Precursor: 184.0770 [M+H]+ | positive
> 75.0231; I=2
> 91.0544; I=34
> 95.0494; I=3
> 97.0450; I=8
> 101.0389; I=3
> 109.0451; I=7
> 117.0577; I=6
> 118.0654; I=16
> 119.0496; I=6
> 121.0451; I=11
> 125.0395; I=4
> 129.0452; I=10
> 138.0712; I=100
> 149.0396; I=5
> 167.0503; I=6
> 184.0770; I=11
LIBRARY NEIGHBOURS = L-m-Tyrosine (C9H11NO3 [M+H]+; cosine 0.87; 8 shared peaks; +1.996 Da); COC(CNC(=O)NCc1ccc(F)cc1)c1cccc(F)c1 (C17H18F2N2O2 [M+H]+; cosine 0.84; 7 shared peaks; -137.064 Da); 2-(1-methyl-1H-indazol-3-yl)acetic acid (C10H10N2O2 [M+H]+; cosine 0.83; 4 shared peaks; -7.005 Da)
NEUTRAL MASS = 183.0696
CANDIDATE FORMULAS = C9H10FNO2 (+0.9 ppm)
FORMULA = C9H10FNO2
PRECURSOR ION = C9H11FNO2+
FRAGMENTS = 138.0712 C8H9FN+, 118.0654 C8H8N+, 91.0544 C7H7+
DIAGNOSTIC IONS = 109.0451 = fluorobenzyl; 91.0544 = benzyl/tropylium
RDBE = 5
SMILES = NC(Cc1ccc(F)cc1)C(=O)O
NAME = p-FLUOROPHENYLALANINE
INSTRUMENT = Orbitrap ID-X
COLLISION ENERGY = NCE 15/20/60 merged
